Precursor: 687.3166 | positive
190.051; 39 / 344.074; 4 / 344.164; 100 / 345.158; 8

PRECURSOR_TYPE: [2M+H]+. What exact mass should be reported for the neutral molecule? 343.1532. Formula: C18H21N3O4. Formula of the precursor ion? C36H43N6O8+. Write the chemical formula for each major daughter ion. 190.051 C10H8NO3+. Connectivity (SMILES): CC1Oc2c(cccc2C(=O)N2CCC(N3CCCC3=O)C2)NC1=O. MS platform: Bruker timsTOF Pro 2. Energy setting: stepped 20/40/60 eV. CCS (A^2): 248.4.
